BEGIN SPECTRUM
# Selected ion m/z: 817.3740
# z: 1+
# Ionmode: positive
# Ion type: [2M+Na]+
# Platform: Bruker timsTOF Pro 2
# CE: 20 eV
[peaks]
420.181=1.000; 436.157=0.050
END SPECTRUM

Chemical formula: C21H24FN5O2.
